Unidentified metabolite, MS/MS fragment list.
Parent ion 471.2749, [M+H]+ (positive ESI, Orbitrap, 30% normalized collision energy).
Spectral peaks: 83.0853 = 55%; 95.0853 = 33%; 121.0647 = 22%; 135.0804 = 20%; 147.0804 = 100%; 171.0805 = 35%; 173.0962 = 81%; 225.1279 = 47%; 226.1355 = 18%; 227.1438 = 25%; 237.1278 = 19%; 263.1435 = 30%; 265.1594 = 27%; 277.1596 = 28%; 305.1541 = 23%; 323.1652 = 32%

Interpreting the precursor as [M+H]+ gives M = 471.2749 - 1.0073, i.e. 470.2676 Da.
With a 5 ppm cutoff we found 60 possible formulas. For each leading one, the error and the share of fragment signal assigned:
C29H34N4O2 -1.2 ppm, 95%
C28H38O6 +1.7 ppm, 96%
C22H31FN10O +2.1 ppm, 95%
best_formula=C28H38O6 ppm_error=+1.7 rdbe=10
Here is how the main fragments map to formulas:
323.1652 C21H23O3+, loss of C7H16O3
277.1596 C20H21O+, loss of C8H18O5
263.1435 C19H19O+, loss of C9H20O5
225.1279 C16H17O+, loss of C12H22O5
173.0962 C12H13O+, loss of C16H26O5
171.0805 C12H11O+, loss of C16H28O5
147.0804 C10H11O+, loss of C18H28O5
95.0853 C7H11+, loss of C21H28O6
83.0853 C6H11+, loss of C22H28O6
Fragment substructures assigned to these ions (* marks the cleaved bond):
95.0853 *C(*)C1CCCCC1
83.0853 *C1CCCCC1
To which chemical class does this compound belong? Lipids and lipid-like molecules > Steroids and steroid derivatives > Hydroxysteroids
The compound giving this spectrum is Desisobutyrylciclesonide, C28H38O6, SMILES CC12C=CC(=O)C=C1CCC1C2C(O)CC2(C)C1CC1OC(C3CCCCC3)OC12C(=O)CO.
